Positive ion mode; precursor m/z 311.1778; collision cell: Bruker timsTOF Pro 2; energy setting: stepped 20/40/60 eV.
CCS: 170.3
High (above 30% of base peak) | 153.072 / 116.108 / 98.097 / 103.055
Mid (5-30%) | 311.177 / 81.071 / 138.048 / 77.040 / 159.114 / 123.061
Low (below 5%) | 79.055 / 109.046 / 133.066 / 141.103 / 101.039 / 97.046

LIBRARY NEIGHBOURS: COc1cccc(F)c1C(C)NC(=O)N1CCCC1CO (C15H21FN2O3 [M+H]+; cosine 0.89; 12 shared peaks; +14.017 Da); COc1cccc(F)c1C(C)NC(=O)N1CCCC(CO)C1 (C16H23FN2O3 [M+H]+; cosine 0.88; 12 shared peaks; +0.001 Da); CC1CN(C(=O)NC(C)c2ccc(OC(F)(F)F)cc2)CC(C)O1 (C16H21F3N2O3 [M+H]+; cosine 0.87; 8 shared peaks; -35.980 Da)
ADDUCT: [M+H]+
FORMULA: C16H23FN2O3
FRAGMENTS: 153.072 C9H10FO+, 116.108 C6H14NO+, 98.097 C6H12N+
RDBE: 6
SMILES: O=C(NC(C)c1c(F)cccc1OC)NC1CCCCC1O
